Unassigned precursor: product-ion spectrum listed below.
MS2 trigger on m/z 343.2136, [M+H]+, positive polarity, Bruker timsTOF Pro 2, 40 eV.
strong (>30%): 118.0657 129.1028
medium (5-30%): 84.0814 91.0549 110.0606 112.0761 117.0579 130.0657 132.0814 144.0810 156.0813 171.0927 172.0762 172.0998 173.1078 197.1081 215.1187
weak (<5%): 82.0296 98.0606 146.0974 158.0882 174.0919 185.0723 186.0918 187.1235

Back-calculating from [M+H]+, 343.2136 - 1.0073 yields a neutral mass of 342.2063 Da.
Against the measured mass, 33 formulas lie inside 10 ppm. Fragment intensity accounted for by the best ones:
C16H27FN4O3 -1.2 ppm, 68%
C19H26N4O2 +2.2 ppm, 99%
C12H23FN10O +6.7 ppm, 91%
C16H30N4O2S -7.7 ppm, 68%
Fragment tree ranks C19H26N4O2 first (+2.2 ppm, RDBE 9).
Proposed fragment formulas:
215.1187 C13H15N2O+, loss of C6H12N2O
173.1078 C11H13N2+, loss of C8H14N2O2
132.0814 C9H10N+, loss of C10H17N3O2
129.1028 C6H13N2O+, loss of C13H14N2O
118.0657 C8H8N+, loss of C11H19N3O2
112.0761 C6H10NO+, loss of C13H17N3O
91.0549 C7H7+, loss of C12H20N4O2; benzyl/tropylium
Fragment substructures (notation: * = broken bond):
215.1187 *Cc1ccccc1NCc1c(C)noc1C
129.1028 *N1CCCC(C(N)=O)C1
118.0657 *CNc1ccccc1C*
112.0761 *Cc1c(C)noc1C
Final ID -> Cc1noc(C)c1CNc1ccccc1CN1CCCC(C(N)=O)C1 | C19H26N4O2
